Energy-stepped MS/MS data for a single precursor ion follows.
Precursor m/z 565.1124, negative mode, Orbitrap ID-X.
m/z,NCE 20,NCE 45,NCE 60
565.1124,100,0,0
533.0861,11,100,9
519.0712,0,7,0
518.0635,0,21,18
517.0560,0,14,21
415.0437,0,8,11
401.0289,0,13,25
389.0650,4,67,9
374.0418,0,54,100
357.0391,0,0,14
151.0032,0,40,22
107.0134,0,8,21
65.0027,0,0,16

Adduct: [M-H]-
Fragments: 533.0861 C31H17O9-; 518.0635 C30H14O9-; 517.0560 C30H13O9-; 415.0437 C23H11O8-; 151.0032 C7H3O4-
Formula: C32H22O10
Class: Flavonoids / Biflavonoids and polyflavonoids
Name: Isoginkgetin
Smiles: COc1ccc(-c2cc(=O)c3c(O)cc(O)c(-c4cc(-c5cc(=O)c6c(O)cc(O)cc6o5)ccc4OC)c3o2)cc1
Main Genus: Ginkgo
